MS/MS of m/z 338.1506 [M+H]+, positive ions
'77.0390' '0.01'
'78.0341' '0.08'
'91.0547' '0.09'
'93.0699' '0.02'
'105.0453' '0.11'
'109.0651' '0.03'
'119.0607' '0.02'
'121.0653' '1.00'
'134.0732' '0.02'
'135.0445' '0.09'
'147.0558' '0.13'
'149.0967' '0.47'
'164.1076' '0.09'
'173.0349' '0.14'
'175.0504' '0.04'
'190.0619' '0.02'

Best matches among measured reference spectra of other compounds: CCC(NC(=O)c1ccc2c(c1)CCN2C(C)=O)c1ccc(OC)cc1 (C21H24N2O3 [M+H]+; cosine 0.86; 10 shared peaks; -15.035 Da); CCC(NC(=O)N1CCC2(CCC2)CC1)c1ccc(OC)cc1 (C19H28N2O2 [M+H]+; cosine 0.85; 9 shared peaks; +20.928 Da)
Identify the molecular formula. C19H19N3O3
For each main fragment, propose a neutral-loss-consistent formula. 175.0504 C9H7N2O2+, 173.0349 C9H5N2O2+, 164.1076 C10H14NO+, 149.0967 C10H13O+, 147.0558 C8H7N2O+, 121.0653 C8H9O+, 91.0547 C7H7+
The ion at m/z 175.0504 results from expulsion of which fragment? C10H13NO
Annotated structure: CCC(NC(=O)c1cnc2ccccn2c1=O)c1ccc(OC)cc1
Assigned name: N-[1-(4-methoxyphenyl)propyl]-4-oxo-4H-pyrido[1,2-a]pyrimidine-3-carboxamide
Instrument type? Bruker timsTOF Pro 2
Collision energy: 40 eV
Collision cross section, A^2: 191.5
